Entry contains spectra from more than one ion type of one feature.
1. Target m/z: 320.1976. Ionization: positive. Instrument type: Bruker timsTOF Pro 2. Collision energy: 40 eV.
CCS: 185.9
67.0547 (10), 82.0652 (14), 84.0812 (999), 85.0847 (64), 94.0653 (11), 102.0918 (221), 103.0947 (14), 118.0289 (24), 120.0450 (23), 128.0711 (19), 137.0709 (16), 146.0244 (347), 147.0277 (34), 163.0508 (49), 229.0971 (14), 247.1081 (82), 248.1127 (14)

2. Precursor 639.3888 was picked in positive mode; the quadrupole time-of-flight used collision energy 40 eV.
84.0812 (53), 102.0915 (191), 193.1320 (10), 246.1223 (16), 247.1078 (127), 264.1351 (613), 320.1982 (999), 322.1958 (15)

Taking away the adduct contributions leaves 319.1903 from 320.1976 as [M+H]+, 319.1908 from 639.3888 as [2M+H]+.
Anyone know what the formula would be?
C17H25N3O3
Fragment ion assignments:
from the [2M+H]+ precursor, 320.1982 C17H26N3O3+, 264.1351 C13H18N3O3+, 247.1078 C13H15N2O3+, 102.0915 C5H12NO+, 84.0812 C5H10N+
Structure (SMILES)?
CC(C)(C)NC(=O)c1cccc(NC(=O)N2CCCC(O)C2)c1
